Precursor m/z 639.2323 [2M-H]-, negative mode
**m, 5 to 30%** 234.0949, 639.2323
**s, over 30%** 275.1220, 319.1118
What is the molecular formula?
C16H20N2O3S
Annotation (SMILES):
O=C(O)c1csc(CNC(=O)C23CC4CC(CC(C4)C2)C3)n1
Instrument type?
Bruker timsTOF Pro 2
Energy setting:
stepped 20/40/60 eV
Collision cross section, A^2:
250.7
